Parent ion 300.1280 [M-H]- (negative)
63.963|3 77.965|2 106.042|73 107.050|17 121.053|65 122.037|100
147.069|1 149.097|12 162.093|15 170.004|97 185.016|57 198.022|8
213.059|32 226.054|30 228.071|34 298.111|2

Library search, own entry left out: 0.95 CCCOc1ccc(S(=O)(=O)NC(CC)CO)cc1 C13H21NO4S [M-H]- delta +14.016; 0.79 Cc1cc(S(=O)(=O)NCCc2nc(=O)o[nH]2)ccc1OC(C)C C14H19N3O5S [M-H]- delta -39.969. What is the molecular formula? C14H23NO4S. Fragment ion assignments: 185.016 C7H7NO3S-, 170.004 C7H6O3S-, 106.042 C7H6O-. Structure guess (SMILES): CCCOc1ccc(S(=O)(=O)NC(CC)CO)cc1C. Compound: N-(1-hydroxybutan-2-yl)-3-methyl-4-propoxybenzene-1-sulfonamide. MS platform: Bruker timsTOF Pro 2. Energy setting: 40 eV. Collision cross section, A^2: 175.8.
